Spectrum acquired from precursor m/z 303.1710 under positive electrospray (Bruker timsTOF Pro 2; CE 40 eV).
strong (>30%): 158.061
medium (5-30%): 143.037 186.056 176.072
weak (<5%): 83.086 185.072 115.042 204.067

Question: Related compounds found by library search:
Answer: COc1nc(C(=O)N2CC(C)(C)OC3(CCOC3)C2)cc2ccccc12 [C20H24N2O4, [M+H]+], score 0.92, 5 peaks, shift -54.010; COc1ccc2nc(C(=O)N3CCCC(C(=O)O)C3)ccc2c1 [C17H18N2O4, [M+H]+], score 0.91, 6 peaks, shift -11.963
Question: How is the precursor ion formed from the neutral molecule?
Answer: [M+H]+
Question: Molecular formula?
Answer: C17H22N2O3
Question: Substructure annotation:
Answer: amide; alcohol; methoxy; benzene ring; pyridine
Question: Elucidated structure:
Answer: COc1nc(C(=O)NC(C)(C)C(C)(C)O)cc2ccccc12
